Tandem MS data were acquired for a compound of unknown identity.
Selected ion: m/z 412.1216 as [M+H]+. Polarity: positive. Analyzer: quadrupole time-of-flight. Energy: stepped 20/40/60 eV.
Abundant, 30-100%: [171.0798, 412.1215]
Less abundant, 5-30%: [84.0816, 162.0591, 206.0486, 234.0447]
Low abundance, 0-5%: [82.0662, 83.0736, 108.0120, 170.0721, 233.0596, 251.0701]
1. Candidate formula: C17H22ClN5O3S
2. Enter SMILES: Cc1cc(C)n(-c2ccc(Cl)c(C(=O)NC3CCCN(S(C)(=O)=O)C3)n2)n1
3. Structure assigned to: 3-chloro-6-(3,5-dimethyl-1H-pyrazol-1-yl)-N-(1-methanesulfonylpiperidin-3-yl)pyridine-2-carboxamide
